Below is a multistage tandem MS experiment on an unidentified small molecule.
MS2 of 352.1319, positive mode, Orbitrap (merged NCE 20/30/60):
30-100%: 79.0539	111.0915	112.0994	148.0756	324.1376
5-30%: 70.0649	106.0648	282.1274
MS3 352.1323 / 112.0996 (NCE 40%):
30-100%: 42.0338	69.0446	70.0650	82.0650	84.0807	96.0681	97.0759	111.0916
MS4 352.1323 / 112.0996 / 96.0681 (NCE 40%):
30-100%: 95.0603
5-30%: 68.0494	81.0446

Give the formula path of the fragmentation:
C16H22N3O4S+, minus C10H10NO4S gives C6H12N2+, minus CH4 gives C5H8N2+
ADDUCT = [M+H]+
FORMULA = C16H21N3O4S
SMILES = CC(=O)Nc1cc(S(=O)(=O)N2CCN(C3CC3)C(=O)C2)ccc1C
